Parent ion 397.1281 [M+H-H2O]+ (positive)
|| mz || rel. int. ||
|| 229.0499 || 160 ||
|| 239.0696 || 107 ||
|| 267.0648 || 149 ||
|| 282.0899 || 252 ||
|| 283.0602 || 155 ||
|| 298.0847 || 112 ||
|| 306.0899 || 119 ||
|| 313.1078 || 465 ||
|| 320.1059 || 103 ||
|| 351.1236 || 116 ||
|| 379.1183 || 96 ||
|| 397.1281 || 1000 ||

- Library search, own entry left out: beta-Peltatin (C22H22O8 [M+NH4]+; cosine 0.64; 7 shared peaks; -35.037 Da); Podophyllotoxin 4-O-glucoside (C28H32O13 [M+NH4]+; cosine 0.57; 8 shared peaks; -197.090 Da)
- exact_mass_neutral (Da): 414.1315
- Top-ranked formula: C22H22O8
- Parent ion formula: C22H21O7+
- Natural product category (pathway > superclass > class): Shikimates and Phenylpropanoids > Lignans
- Assigned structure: c1c2c(cc3c1C(c1cc(OC)c(OC)c(OC)c1)C1C(=O)OCC1C3O)OCO2
- Which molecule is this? (-)-epipodophyllotoxin
- Organisms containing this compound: Sinopodophyllum hexandrum, Podophyllum peltatum, Dysosma pleiantha, among others
- Instrument: Orbitrap ID-X
- Energy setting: stepped or merged NCE 20/30/60
